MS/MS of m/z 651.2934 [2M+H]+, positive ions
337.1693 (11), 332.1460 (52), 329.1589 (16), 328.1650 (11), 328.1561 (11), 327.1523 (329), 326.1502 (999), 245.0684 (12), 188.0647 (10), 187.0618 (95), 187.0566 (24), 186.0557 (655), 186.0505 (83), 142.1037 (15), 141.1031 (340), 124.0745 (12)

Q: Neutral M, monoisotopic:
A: 325.1426
Q: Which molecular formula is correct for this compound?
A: C18H19N3O3
Q: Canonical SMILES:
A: O=C(c1cnc2c(C)cccc2c1O)N1CCCC2C(=O)NCC21
Q: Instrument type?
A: Bruker timsTOF Pro 2
Q: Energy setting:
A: stepped 20/40/60 eV
Q: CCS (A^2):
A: 240.2
